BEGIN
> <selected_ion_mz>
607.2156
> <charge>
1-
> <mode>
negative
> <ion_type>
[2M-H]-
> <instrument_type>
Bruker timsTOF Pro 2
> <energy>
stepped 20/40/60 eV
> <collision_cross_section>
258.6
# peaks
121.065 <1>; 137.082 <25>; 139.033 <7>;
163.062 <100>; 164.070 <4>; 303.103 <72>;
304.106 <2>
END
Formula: C13H16N6OS
Smiles: O=C(NCc1nc(C2CC2)n[nH]1)Nc1nc2c(s1)CCC2
